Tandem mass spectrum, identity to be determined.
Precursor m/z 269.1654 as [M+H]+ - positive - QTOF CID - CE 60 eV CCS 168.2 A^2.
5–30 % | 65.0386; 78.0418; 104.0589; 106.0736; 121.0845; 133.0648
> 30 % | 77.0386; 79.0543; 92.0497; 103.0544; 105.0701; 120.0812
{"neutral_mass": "268.1576", "precursor_ion": "C17H21N2O+", "fragments": "120.0812 C8H10N+, 105.0701 C8H9+, 77.0386 C6H5+", "diagnostic_ions": "77.0386 = phenyl", "formula": "C17H20N2O", "rdbe": "9", "groups": "amide; benzene ring; pyridine", "smiles": "Cc1cc(C)cc(C(=O)NCCc2cccc(C)n2)c1"}
